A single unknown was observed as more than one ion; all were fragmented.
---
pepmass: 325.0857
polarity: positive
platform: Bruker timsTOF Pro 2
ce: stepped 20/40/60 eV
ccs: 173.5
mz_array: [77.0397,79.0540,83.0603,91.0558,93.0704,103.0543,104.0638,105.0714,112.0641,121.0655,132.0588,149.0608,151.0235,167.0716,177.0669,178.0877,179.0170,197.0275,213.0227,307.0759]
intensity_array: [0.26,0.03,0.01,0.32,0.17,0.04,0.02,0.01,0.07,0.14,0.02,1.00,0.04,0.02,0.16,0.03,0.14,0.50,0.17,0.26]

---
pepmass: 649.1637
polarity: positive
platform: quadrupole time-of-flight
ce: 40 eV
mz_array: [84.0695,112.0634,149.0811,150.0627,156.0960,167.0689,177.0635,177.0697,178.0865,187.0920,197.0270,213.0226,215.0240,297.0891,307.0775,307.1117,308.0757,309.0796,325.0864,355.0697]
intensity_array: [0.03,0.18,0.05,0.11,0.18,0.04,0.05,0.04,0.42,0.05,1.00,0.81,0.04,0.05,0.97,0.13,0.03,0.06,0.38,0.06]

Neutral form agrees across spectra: 324.0784 from 325.0857 as [M+H]+, 324.0782 from 649.1637 as [2M+H]+.
Anyone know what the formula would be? C14H16N2O5S
Label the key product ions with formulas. from the [2M+H]+ precursor, 297.0891 C13H17N2O4S+; 197.0270 C9H9O3S+; 112.0634 C5H8N2O+
Compound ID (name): 5-[(5-ethyl-1,2-oxazol-4-yl)sulfamoyl]-2,3-dimethylbenzoic acid
Propose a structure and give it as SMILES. CCc1oncc1NS(=O)(=O)c1cc(C)c(C)c(C(=O)O)c1
